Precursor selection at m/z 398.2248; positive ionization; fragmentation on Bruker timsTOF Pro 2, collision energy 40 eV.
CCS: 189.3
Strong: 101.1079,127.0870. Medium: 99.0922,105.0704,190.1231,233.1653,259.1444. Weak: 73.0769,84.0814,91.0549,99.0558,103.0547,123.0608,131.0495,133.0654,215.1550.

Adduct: [M+H]+
Formula: C23H28FN3O2
Smiles: O=C(CCc1ccccc1)N1CCCN(C(=O)NCCc2ccc(F)cc2)CC1
